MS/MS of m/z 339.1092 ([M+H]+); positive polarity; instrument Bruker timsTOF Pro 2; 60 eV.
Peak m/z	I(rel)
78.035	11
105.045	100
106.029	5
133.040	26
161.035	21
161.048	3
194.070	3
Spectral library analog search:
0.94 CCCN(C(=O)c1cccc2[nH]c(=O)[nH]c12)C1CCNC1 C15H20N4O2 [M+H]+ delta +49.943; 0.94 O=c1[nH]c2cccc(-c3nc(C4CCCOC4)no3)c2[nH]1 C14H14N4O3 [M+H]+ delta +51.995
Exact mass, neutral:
338.1015
Which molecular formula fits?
C17H14N4O4
Label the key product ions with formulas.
161.035 C8H5N2O2+, 133.040 C7H5N2O+, 105.045 C6H5N2+
Compound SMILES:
[nH]1c(=O)[nH]c2c(-c3nc(-c4ccc(OC)c(OC)c4)no3)cccc12
